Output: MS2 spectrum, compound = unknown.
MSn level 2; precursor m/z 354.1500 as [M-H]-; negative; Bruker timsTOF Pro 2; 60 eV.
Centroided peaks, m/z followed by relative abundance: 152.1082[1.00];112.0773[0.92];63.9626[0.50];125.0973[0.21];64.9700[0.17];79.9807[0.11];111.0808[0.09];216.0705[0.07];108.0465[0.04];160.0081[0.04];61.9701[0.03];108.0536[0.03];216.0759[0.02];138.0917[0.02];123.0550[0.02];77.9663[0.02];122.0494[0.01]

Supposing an [M-H]- ion, M works out to 354.1500 + 1.0073 = 355.1573 Da.
Mass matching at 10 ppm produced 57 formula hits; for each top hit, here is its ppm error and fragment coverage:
C13H26FN3O5S -1.2 ppm, 100%
C16H25N3O4S +2.0 ppm, 100%
C14H30NO5PS -2.7 ppm, 99%
C11H26ClN7O2S +4.4 ppm, 100%
C10H26N7O3PS +4.9 ppm, 100%
Fragment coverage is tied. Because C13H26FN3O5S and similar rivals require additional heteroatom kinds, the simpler C16H25N3O4S is chosen (+2.0 ppm; RDBE 6).
Key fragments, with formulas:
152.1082 C9H14NO-, loss of C7H10N2O3S
125.0973 C8H13O-, loss of C8H11N3O3S
112.0773 C6H10NO-, loss of C10H14N2O3S
111.0808 C7H11O-, loss of C9H13N3O3S
79.9807 H2NO2S-, loss of C16H22N2O2
64.9700 HO2S-, loss of C16H23N3O2
63.9626 O2S-, loss of C16H24N3O2
The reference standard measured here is 1-cyclopentanecarbonyl-N-{[3-(propan-2-yl)-1,2-oxazol-5-yl]methyl}azetidine-3-sulfonamide, C16H25N3O4S, CC(C)c1cc(CNS(=O)(=O)C2CN(C(=O)C3CCCC3)C2)on1.
